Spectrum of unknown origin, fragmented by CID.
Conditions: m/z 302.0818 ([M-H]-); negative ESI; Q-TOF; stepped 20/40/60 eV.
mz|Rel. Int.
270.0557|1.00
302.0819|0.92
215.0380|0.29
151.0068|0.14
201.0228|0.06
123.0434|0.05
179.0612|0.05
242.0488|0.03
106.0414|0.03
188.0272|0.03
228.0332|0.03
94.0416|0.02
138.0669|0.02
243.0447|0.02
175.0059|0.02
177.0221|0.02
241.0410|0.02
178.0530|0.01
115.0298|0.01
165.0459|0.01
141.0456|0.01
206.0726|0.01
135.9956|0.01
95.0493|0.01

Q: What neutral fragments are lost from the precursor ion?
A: CH4O (methanol) to 270.0557
Q: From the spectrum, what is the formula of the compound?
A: C14H14ClN5O
Q: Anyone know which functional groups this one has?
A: methoxy, aniline nitrogen, nitrile, benzene ring, pyrrolidine, aryl chloride
Q: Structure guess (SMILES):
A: COC1CN(c2cc(Cl)ccc2C#N)CC1c1c[nH]nn1
